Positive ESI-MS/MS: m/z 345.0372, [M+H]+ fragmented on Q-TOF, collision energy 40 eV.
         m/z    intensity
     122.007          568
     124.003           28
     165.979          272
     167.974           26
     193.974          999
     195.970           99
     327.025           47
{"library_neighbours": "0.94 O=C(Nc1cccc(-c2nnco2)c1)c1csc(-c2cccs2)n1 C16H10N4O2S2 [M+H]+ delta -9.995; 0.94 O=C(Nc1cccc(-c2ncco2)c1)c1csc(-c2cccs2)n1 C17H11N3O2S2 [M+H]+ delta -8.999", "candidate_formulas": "C18H7F3O4 (+0.8 ppm), C16H12N2O3S2 (+2.9 ppm), C11H12F4N2O2S2 (+6.7 ppm), C12H12ClF3O6 (+7.2 ppm), C21H12OS2 (-8.8 ppm); 142 CHNOPSFCl formulas within 10 ppm", "formula": "C16H12N2O3S2", "neutral_losses": "H2O (water) to 327.025", "smiles": "COC(=O)c1cccc(NC(=O)c2csc(-c3cccs3)n2)c1"}
